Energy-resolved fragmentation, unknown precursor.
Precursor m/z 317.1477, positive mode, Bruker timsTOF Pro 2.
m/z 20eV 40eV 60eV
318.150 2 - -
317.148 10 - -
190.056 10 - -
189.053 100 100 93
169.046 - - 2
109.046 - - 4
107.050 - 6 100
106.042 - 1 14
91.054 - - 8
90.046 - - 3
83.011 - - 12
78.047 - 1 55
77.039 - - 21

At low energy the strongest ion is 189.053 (C9H8F3O+), but at high energy 107.050 (C7H7O+) outgrows it.
{"adduct": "[M+H]+", "fragments": "189.053 C9H8F3O+, 107.050 C7H7O+, 106.042 C7H6O+, 83.011 C2H2F3+, 78.047 C6H6+, 77.039 C6H5+", "formula": "C15H19F3N2O2", "smiles": "O=C1NCCCCC1NCc1ccc(OCC(F)(F)F)cc1"}
